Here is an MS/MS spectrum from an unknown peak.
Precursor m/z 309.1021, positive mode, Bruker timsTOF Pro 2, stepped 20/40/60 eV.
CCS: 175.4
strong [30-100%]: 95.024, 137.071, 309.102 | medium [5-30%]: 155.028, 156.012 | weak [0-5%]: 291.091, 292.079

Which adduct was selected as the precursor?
[M+H]+
Neutral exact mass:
308.0943
What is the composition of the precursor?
C13H17N4O3S+
Any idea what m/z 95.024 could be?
C4H3N2O+
Formula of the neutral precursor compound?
C13H16N4O3S
Ring/double-bond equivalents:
8
Functional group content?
carboxylic acid, amide, pyrazole, thiazole
Inferred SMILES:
Cc1nc(CNC(=O)c2ccn(C(C)C)n2)sc1C(=O)O
State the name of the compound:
4-methyl-2-({[1-(propan-2-yl)-1H-pyrazol-3-yl]formamido}methyl)-1,3-thiazole-5-carboxylic acid
